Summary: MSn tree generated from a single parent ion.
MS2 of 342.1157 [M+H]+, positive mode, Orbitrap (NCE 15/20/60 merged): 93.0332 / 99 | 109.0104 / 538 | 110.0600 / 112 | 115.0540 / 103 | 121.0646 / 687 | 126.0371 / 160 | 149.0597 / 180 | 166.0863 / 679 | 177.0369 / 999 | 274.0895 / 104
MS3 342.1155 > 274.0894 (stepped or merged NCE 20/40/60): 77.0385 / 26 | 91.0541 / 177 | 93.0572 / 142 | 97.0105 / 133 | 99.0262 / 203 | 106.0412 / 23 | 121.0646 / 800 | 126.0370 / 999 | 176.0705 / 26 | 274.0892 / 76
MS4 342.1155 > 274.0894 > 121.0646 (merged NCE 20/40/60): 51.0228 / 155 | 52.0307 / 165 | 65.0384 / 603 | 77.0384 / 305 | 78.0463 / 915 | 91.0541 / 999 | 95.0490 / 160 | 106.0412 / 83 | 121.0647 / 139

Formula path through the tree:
C19H20NO3S+ -(C4H4O)-> C15H16NO2S+ -(C7H7NOS)-> C8H9O+
formula: C19H19NO3S
smiles: c1(OC)cccc(CC(=O)NCC(c2ccco2)c2cccs2)c1
